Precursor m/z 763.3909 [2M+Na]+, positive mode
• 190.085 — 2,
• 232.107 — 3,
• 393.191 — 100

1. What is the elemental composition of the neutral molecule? C20H26N4O3
2. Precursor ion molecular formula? C40H52N8NaO6+
3. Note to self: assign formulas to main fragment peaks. 232.107 C10H15N3NaO2+
4. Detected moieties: amide, benzene ring, pyrrolidine
5. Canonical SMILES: CC(C)C(=O)N1CCCC1c1nc(C(C)(C)NC(=O)c2ccccc2)no1
6. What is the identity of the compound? N-(2-{5-[1-(2-methylpropanoyl)pyrrolidin-2-yl]-1,2,4-oxadiazol-3-yl}propan-2-yl)benzamide
7. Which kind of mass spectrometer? Bruker timsTOF Pro 2
8. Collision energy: stepped 20/40/60 eV
9. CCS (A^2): 264.4
